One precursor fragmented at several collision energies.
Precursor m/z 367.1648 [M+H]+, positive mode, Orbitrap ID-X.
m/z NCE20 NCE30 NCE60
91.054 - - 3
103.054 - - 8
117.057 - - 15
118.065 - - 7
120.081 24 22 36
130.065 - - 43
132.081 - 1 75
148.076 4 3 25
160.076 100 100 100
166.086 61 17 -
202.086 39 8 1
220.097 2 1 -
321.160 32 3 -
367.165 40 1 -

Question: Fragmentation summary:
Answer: 321.160 C20H21N2O2+, 202.086 C12H12NO2+, 166.086 C9H12NO2+, 160.076 C10H10NO+, 148.076 C9H10NO+, 132.081 C9H10N+, 130.065 C9H8N+, 120.081 C8H10N+
Question: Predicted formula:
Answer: C21H22N2O4
Question: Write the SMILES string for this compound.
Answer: COc1cccc2ccn(CCC(=O)NC(Cc3ccccc3)C(=O)O)c12
Question: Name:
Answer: EiM08-13459
